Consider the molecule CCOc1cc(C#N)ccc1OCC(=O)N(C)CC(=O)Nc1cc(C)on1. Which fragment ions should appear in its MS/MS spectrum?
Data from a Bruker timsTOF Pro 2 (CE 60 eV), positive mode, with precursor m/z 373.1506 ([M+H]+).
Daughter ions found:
strong (>30%): 92.050 [C6H6N+] 148.040 [C8H6NO2+]
medium (5-30%): 90.034 [C6H4N+] 102.034 [C7H4N+] 116.050 [C8H6N+] 118.030 [C7H4NO+] 120.045 [C7H6NO+] 146.024 [C8H4NO2+]
